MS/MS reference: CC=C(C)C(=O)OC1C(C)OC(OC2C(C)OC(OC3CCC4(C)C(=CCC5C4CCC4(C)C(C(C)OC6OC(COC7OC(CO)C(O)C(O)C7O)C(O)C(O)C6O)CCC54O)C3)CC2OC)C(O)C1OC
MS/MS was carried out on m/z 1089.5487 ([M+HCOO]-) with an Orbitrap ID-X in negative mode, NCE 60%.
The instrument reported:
strong (>30%): 71.0134 85.0291 99.0448 101.0241
medium (5-30%): 73.0290 83.0135 95.0133 99.0083 113.0240
